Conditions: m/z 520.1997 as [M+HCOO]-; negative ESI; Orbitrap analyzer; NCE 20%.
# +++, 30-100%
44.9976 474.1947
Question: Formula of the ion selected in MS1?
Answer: C27H27FN5O5-
Question: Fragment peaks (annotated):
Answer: 474.1947 C26H25FN5O3-
Question: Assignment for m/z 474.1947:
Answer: C26H25FN5O3-
Question: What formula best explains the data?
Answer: C26H26FN5O3
Question: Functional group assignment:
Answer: amide; lactam; methoxy; benzene ring; indole; pyrazole; aryl fluoride
Question: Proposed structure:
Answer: COc1ccc2[nH]cc(CCNC(=O)c3cc4n(n3)CCCN(Cc3ccc(F)cc3)C4=O)c2c1
